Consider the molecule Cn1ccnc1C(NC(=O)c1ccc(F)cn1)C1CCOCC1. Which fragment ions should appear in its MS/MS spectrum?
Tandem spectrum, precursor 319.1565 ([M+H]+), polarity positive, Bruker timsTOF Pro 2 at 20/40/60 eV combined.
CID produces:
{MZ 81.045 | rel 2 / MZ 83.061 | rel 4 / MZ 95.061 | rel 16 / MZ 96.025 | rel 3 / MZ 96.069 | rel 15 / MZ 120.070 | rel 5 / MZ 121.076 | rel 3 / MZ 133.077 | rel 15 / MZ 134.084 | rel 12 / MZ 145.076 | rel 3 / MZ 146.084 | rel 4 / MZ 147.092 | rel 19 / MZ 149.108 | rel 90 / MZ 151.123 | rel 5 / MZ 159.092 | rel 4 / MZ 161.108 | rel 20 / MZ 179.119 | rel 94 / MZ 319.157 | rel 100}
